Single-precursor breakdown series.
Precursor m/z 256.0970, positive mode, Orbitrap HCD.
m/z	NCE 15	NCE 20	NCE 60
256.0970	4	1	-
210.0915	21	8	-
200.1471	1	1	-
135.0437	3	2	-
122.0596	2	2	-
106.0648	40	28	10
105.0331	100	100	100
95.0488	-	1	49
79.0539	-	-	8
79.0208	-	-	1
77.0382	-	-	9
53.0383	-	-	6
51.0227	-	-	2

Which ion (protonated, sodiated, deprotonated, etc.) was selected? [M+H]+
Peak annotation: 210.0915 C14H12NO+, 106.0648 C7H8N+, 105.0331 C7H5O+
What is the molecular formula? C15H13NO3
Structural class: Benzoic acids and derivatives
What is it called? (R)-2-Benzamido-2-phenylacetic acid
Putative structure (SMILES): O=C(NC(C(=O)O)c1ccccc1)c1ccccc1
